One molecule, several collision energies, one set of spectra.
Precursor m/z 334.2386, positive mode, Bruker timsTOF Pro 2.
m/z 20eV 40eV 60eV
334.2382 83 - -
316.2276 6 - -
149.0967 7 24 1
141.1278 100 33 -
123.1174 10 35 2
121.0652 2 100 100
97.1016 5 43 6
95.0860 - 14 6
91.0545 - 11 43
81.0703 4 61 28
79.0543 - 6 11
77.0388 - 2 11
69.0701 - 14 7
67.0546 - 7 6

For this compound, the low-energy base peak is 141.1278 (C9H17O+) and the high-energy base peak is 121.0652 (C8H9O+).
Anyone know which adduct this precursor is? [M+H]+. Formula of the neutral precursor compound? C20H31NO3. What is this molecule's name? N-[1-(3-methoxyphenyl)propan-2-yl]-2,2-dimethyl-3-(oxan-4-yl)propanamide. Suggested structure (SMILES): COc1cccc(CC(C)NC(=O)C(C)(C)CC2CCOCC2)c1.
